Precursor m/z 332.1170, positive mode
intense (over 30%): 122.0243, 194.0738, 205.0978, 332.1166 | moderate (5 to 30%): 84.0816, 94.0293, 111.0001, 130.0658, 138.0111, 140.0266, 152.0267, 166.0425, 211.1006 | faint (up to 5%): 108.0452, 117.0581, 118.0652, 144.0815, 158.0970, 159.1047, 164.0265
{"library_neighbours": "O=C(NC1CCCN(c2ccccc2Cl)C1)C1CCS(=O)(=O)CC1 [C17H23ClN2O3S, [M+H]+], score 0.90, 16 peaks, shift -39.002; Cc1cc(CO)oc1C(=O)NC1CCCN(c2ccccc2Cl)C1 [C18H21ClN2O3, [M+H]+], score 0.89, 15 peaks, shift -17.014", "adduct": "[M+H]+", "formula": "C17H18ClN3O2", "diagnostic_ions": "84.0816 = tetrahydropyridinium (piperidine type)", "name": "N-[1-(2-chlorophenyl)piperidin-3-yl]-6-hydroxypyridine-3-carboxamide", "smiles": "O=C(NC1CCCN(c2ccccc2Cl)C1)c1ccc(O)nc1", "instrument": "Bruker timsTOF Pro 2", "collision_energy": "20/40/60 eV combined", "ccs": "177.5"}
